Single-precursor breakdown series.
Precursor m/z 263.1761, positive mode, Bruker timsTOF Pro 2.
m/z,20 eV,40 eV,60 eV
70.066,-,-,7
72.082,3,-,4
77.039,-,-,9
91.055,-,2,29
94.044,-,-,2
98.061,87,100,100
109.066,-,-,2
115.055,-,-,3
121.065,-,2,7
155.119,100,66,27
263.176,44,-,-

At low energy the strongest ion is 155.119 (C8H15N2O+), but at high energy 98.061 (C5H8NO+) outgrows it.
Ion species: [M+H]+. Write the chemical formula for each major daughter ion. 155.119 C8H15N2O+; 98.061 C5H8NO+; 91.055 C7H7+. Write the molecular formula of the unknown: C15H22N2O2. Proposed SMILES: Cc1cccc(OCC(C)NC(=O)N2CCCC2)c1.
